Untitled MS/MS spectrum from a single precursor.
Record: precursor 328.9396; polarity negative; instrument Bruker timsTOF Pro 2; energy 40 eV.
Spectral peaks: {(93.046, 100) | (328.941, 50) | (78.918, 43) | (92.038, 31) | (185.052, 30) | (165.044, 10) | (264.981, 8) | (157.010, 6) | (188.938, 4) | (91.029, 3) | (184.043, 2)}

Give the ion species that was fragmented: [M-H]-
What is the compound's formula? C11H8BrFN2O2S
Translate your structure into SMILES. O=S(=O)(Nc1cccnc1)c1ccc(F)c(Br)c1
